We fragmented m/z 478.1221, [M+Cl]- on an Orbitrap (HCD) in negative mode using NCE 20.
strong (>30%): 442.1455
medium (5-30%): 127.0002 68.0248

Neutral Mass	443.1528
Formula	C23H21N7OS
Rdbe	17
Groups	amide; benzene ring; pyridine; thiophene; pyrazole
Smiles	Cc1nn(C)c2nc(-c3cccs3)cc(C(=O)NCc3ccccc3Cn3cncn3)c12
